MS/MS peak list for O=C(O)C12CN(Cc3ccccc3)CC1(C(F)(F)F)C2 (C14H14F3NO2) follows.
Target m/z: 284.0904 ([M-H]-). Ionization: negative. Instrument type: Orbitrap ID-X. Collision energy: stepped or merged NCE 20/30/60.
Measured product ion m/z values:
big peaks: 81.0139; 101.0201 [C5H3F2-]; 121.0264 [C5H4F3-]; 284.0902 [C14H13F3NO2-]
mid-size peaks: 119.0308; 139.0370
